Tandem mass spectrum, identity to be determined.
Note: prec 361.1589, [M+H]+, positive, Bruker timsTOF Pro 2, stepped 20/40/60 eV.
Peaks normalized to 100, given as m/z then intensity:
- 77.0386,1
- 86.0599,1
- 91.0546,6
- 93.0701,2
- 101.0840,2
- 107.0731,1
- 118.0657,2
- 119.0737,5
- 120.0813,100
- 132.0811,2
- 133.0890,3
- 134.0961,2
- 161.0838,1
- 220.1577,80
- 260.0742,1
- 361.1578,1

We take [M+H]+, so the intact neutral weighs 361.1589 - 1.0073 = 360.1516 Da.
Accurate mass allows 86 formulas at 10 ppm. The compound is C19H24N2O3S (+2.4 ppm, 9 rings plus double bonds).
Taking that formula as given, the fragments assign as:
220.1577 C13H20N2O+, loss of C6H5O2S
120.0813 C8H10N+, loss of C11H15NO3S
119.0737 C8H9N+, loss of C11H16NO3S
91.0546 C7H7+, loss of C12H18N2O3S
Each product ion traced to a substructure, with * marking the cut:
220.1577 *N(CCC(=O)NCCC)c1ccc(C)cc1
120.0813 *CN(*)c1ccc(C)cc1
119.0737 *CN(*)c1ccc(C)cc1
91.0546 *c1ccc(C)cc1
Note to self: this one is c1ccc(S(=O)(=O)N(CCC(=O)NCCC)c2ccc(C)cc2)cc1, C19H24N2O3S.
